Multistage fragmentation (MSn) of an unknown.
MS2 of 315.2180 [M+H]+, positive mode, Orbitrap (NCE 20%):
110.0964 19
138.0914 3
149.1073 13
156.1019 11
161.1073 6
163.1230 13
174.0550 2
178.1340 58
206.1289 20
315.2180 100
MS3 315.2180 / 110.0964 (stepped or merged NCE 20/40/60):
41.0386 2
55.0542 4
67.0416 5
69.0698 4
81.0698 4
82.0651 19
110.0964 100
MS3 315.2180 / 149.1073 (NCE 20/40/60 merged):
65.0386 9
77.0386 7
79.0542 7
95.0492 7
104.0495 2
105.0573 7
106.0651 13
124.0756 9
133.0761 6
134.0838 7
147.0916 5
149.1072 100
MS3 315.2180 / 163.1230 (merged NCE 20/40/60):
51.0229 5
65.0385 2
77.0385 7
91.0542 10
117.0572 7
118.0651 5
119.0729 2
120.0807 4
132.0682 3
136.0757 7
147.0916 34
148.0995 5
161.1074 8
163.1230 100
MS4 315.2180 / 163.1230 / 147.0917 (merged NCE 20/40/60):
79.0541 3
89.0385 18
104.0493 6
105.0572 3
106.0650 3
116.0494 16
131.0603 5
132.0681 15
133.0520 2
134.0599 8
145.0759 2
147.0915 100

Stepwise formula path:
C18H27N4O+, minus C11H15N3O gives C7H12N+
C18H27N4O+, minus C9H14N2O gives C9H13N2+
C18H27N4O+, minus C8H12N2O gives C10H15N2+, minus CH4 gives C9H11N2+
1. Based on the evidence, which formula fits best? C18H26N4O
2. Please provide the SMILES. CN(C)c1nccc2c1CN(C(=O)C13CCCC1NCC3)CC2
